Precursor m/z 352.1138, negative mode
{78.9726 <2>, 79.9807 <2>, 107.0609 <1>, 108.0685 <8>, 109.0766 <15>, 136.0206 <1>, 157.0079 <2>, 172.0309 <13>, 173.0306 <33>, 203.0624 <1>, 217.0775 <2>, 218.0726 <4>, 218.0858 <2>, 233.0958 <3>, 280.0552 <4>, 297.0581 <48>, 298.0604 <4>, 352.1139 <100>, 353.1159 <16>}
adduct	[M-H]-
formula	C16H20FN3O3S
fragments	109.0766 C6H9N2-
groups	aniline nitrogen, sulfonamide, benzene ring, pyrazole, aryl fluoride
smiles	Cc1nn(C)c(C)c1S(=O)(=O)Nc1cc(F)ccc1OCC1CC1
instrument	Bruker timsTOF Pro 2
collision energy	20/40/60 eV combined
ccs	189.6
